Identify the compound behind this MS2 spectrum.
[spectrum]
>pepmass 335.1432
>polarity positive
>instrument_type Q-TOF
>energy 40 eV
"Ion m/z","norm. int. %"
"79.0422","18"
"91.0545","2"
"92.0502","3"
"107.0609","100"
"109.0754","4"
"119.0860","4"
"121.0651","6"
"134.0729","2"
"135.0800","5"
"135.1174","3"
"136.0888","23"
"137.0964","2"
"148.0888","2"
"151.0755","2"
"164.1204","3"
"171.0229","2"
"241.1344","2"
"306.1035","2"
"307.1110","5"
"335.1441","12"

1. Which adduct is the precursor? [M+H]+
2. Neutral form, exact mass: 334.1351
3. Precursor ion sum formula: C17H23N2O3S+
4. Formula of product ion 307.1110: C15H19N2O3S+
5. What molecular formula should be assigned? C17H22N2O3S
6. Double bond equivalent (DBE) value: 8
7. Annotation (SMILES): CCOc1c(C)cc(S(=O)(=O)NCc2cccnc2)c(C)c1C
8. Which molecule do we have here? 4-ethoxy-2,3,5-trimethyl-N-[(pyridin-3-yl)methyl]benzene-1-sulfonamide
